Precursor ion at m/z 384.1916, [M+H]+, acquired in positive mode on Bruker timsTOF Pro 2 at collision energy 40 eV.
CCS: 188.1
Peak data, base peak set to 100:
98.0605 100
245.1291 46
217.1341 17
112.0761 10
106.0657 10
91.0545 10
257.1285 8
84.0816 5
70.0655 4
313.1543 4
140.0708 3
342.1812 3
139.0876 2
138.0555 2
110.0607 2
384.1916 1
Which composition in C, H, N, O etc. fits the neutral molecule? C21H25N3O4
Substructures: amide; imide; benzene ring; piperidine; pyrrolidine
What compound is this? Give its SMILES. CC(=O)N1CCC(C(=O)N2CCCC3C(=O)N(Cc4ccccc4)C(=O)C32)C1
